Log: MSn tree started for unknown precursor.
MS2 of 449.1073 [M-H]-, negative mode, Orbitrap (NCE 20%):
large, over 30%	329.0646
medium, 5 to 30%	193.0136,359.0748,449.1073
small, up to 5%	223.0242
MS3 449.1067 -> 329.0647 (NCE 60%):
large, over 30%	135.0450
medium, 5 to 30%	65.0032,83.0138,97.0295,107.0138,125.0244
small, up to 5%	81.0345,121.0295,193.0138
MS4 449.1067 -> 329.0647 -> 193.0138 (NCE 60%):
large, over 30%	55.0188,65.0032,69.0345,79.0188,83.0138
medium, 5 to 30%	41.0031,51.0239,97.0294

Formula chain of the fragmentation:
C21H21O11- -(C4H8O4)-> C17H13O7- -(C8H8O2)-> C9H5O5-
Give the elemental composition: C21H22O11
What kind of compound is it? Phenylpropanoids and polyketides > Flavonoids > Flavonoid glycosides
Predicted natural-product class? Shikimates and Phenylpropanoids > Flavonoids
What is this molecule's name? 2-(3,4-dihydroxyphenyl)-5,7-dihydroxy-6-[3,4,5-trihydroxy-6-(hydroxymethyl)oxan-2-yl]-2,3-dihydrochromen-4-one
SMILES: O=C1CC(c2ccc(O)c(O)c2)Oc2cc(O)c(C3OC(CO)C(O)C(O)C3O)c(O)c21
Typical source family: Fabaceae
